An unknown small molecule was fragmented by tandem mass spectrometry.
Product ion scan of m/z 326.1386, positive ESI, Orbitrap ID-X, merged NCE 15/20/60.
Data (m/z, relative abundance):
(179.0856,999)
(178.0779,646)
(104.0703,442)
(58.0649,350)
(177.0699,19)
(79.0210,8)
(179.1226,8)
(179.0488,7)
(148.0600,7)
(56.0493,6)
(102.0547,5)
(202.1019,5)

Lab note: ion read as [M+H]+, so M = 326.1386 - 1.0073 = 325.1313 Da.
Note: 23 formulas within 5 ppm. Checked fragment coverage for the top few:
C19H19NO4 -0.3 ppm, 99%
C11H23N3O6S +1.7 ppm, 100%
C12H19N7O2S -2.4 ppm, 99%
C13H20N5O3P +2.9 ppm, 99%
C12H16FN7O3 +4.5 ppm, 99%
Candidate C19H19NO4 preferred (-0.3 ppm, RDBE 11); candidates such as C11H23N3O6S achieve the same coverage only with more heteroatom kinds.
Observed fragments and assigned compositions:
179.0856 C14H11+, loss of C5H9NO4
178.0779 C14H10+, loss of C5H10NO4
104.0703 C4H10NO2+, loss of C15H10O2
58.0649 C3H8N+, loss of C16H12O4
Portions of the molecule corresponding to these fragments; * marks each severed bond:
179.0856 *CC1c2ccccc2-c2ccccc21
178.0779 *CC1c2ccccc2-c2ccccc21
104.0703 *N(C)C(C)C(=O)O
58.0649 *C(C)N(*)C
These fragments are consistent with Fmoc-N-Me-Ala-OH, C19H19NO4 (c1cccc2c1-c1ccccc1C2COC(=O)N(C)C(C)C(=O)O).
Chiral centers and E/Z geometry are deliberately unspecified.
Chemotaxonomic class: Benzenoids > Fluorenes
